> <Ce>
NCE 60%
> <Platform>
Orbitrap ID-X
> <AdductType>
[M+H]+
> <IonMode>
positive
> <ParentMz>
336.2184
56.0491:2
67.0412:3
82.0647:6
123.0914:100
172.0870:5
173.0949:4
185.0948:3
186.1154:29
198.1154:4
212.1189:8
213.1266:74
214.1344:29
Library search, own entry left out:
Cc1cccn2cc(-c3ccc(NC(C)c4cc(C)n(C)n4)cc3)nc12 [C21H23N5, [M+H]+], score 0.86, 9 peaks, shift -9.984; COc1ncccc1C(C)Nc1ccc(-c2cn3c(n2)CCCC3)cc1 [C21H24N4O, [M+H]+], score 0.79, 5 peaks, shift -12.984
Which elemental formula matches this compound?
C20H25N5
Formula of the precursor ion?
C20H26N5+
Fragment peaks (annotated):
214.1344 C13H16N3+; 213.1266 C13H15N3+; 212.1189 C13H14N3+; 198.1154 C13H14N2+; 186.1154 C12H14N2+; 173.0949 C10H11N3+; 172.0870 C10H10N3+; 123.0914 C7H11N2+
Tentative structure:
Cc1cc(C(C)Nc2ccc(-c3cn4c(n3)CCCC4)cc2)nn1C
